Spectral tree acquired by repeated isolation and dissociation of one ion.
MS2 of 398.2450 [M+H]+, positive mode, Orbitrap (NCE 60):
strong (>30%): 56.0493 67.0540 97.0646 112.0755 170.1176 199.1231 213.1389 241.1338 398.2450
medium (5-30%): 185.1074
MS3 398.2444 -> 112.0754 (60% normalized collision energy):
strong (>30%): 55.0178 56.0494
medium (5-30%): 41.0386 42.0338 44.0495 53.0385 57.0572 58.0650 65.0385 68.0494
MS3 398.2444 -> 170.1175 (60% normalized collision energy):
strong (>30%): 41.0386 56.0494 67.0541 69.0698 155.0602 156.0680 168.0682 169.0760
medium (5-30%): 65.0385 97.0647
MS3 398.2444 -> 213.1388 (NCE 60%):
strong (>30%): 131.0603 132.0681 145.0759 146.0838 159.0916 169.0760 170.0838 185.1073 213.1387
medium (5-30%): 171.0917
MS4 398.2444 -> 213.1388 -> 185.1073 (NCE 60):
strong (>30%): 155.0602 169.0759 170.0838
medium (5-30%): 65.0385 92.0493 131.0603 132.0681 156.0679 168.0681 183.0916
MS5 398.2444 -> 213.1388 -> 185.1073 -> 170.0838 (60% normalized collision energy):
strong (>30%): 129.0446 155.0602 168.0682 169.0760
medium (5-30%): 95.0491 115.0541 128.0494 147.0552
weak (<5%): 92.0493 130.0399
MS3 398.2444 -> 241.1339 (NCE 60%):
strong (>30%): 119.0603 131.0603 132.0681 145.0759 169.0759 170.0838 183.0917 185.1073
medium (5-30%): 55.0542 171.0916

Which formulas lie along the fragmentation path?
C23H32N3O3+ -(C17H22N2O2)-> C6H10NO+
C23H32N3O3+ -(C14H16N2O)-> C9H16NO2+
C23H32N3O3+ -(C9H15NO3)-> C14H17N2+ -(C2H4)-> C12H13N2+ -(CH3)-> C11H10N2+
C23H32N3O3+ -(C8H15NO2)-> C15H17N2O+
Formula	C23H31N3O3
Smiles	O=C(Cn1c(C2CCCCC2)nc2ccccc21)N1CCOC2(CCOCC2)C1
